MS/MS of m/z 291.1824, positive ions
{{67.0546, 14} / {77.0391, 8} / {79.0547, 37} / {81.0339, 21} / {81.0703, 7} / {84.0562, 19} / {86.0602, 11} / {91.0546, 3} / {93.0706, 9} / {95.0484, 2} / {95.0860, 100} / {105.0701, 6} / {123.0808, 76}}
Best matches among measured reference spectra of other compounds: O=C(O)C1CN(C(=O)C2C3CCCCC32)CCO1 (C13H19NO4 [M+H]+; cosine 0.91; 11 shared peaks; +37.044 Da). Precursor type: [M+H]+. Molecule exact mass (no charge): 290.1743. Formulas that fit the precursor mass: C15H22N4O2 (+2.9 ppm), C14H27ClN2O2 (-3.4 ppm), C10H20F2N8 (-9.6 ppm); 12 CHNOPSFCl formulas within 10 ppm. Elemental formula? C15H22N4O2. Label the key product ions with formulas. 123.0808 C8H11O+, 95.0860 C7H11+, 79.0547 C6H7+. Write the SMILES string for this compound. Cn1ncnc1C1COCCN1C(=O)C1C2CCCCC21. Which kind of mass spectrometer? Bruker timsTOF Pro 2. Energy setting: 40 eV. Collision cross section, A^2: 171.6.
